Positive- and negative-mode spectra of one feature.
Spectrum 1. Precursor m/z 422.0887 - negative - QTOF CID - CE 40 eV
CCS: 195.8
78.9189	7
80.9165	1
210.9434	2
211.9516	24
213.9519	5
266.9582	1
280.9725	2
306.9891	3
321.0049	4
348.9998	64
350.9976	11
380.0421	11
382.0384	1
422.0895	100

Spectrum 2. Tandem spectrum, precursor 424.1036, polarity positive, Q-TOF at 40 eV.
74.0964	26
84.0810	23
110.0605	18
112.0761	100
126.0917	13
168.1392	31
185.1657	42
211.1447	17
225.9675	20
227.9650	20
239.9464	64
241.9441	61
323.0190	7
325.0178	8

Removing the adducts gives 423.0960 from 422.0887 as [M-H]-; 423.0963 from 424.1036 as [M+H]+.
1. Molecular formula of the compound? C19H23BrFN3O2
2. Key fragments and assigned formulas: from the [M-H]- precursor, 380.0421 C16H16BrFN3O2-, 348.9998 C15H11BrFN2O2-, 321.0049 C14H11BrFN2O-, 211.9516 C8H4BrFN-, 78.9189 Br-
3. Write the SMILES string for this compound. CC(C)N(C)C(=O)C1CCN(C(=O)c2cc3c(F)cc(Br)cc3[nH]2)CC1
